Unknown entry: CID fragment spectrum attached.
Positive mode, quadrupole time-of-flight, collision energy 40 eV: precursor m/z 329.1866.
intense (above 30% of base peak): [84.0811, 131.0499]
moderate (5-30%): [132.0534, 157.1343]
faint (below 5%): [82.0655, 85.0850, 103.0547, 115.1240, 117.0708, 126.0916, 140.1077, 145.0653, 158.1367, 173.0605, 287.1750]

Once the [M+H]+ adduct is accounted for, M = 329.1866 - 1.0073 = 328.1793 Da.
Exam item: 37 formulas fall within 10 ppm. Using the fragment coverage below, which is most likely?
C12H24N8OS -0.2 ppm, 94%
C19H24N2O3 +1.9 ppm, 98%
C13H25N6O2P +5.1 ppm, 98%
C12H21FN8O2 +6.6 ppm, 98%
C14H22F2N6O -9.1 ppm, 94%
Tie-break: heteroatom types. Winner C19H24N2O3 (+1.9 ppm, RDBE 9); runner-up C13H25N6O2P needs more element kinds.
Interpreting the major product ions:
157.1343 C8H17N2O+, loss of C11H8O2
145.0653 C10H9O+, loss of C9H16N2O2
131.0499 C9H7O+, loss of C10H18N2O2
84.0811 C5H10N+, loss of C14H15NO3; tetrahydropyridinium (piperidine type)
Solution: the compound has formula C19H24N2O3 and SMILES CC(=O)N(C)C1CCN(C(=O)CCc2cc3ccccc3o2)CC1.
